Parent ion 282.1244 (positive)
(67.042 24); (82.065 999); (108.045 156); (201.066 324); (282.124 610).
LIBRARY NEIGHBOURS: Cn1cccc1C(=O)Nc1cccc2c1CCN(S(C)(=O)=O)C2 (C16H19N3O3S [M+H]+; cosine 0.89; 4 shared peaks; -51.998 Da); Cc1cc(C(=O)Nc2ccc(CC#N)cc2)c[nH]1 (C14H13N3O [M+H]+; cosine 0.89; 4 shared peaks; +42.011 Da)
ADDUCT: [M+H]+
FORMULA: C16H15N3O2
FRAGMENTS: 201.066 C11H9N2O2+, 108.045 C6H6NO+, 82.065 C5H8N+
SMILES: Cc1cnc(-c2cccc(NC(=O)c3cccn3C)c2)o1
NAME: 1-methyl-N-[3-(5-methyl-1,3-oxazol-2-yl)phenyl]-1H-pyrrole-2-carboxamide
INSTRUMENT: Bruker timsTOF Pro 2
COLLISION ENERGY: 20 eV
CCS: 171.3
